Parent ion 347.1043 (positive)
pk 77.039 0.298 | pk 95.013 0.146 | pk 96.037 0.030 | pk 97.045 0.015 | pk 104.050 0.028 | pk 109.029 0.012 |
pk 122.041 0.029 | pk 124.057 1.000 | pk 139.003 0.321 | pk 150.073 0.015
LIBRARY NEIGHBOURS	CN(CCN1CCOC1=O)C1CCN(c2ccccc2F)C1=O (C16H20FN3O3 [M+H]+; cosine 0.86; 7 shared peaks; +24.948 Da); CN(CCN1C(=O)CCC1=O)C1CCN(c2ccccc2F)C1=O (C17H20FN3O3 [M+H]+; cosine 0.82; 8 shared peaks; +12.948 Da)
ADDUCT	[M+H]+
CANDIDATE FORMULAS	C17H15FN2O5 (+1.5 ppm), C15H20F2N2OS2 (-4.3 ppm), C14H19FN2O5S (-8.2 ppm), C15H23ClN2OS2 (+8.6 ppm), C14H23N2O2PS2 (+9.2 ppm); 102 CHNOPSFCl formulas within 10 ppm
FORMULA	C17H15FN2O5
FRAGMENTS	124.057 C7H7FN+, 95.013 C5H3O2+
SMILES	N(C)(C(=O)c1ccc(C(=O)O)o1)C1CCN(c2ccccc2F)C1=O
INSTRUMENT	Bruker timsTOF Pro 2
COLLISION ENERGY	60 eV
CCS	178.9
